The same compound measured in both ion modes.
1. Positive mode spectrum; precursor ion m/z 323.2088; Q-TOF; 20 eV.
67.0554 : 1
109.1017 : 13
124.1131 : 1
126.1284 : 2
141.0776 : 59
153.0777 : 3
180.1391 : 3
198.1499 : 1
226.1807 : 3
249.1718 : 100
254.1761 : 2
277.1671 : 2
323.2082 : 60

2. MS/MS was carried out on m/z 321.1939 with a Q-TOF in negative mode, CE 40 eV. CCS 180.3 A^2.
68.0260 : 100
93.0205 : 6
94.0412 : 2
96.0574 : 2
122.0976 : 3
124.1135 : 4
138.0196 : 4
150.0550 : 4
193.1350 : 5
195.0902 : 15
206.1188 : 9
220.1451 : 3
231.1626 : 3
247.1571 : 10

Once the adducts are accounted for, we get 322.2015 from 323.2088 as [M+H]+, 322.2012 from 321.1939 as [M-H]-.
Q: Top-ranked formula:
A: C16H26N4O3
Q: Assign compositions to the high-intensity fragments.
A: from the [M-H]- precursor, 247.1571 C13H19N4O-; 206.1188 C12H16NO2-; 195.0902 C8H11N4O2-; 93.0205 C3HN4-; 68.0260 C2H2N3-
Q: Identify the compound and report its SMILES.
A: CCOC(=O)C(NC(=O)C(C)n1cncn1)C1CCCCCC1
